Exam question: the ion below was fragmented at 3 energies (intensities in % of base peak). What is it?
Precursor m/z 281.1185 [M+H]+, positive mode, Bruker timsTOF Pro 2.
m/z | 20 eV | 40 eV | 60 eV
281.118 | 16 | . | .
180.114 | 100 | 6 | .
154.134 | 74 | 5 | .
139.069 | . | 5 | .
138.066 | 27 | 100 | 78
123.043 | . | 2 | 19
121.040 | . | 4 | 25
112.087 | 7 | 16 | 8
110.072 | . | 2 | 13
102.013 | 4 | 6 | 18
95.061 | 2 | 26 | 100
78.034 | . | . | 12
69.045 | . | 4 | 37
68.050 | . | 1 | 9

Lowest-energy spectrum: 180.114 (C9H14N3O+) on top. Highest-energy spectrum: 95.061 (C5H7N2+) on top.
Can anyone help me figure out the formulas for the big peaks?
180.114 C9H14N3O+, 154.134 C8H16N3+, 138.066 C6H8N3O+, 121.040 C6H5N2O+, 112.087 C5H10N3+, 110.072 C5H8N3+, 102.013 C2H4N3S+, 95.061 C5H7N2+
Chemical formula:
C11H16N6OS
Annotated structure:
Cc1nn(C(C)C)c(C)c1NC(=O)Nc1nncs1
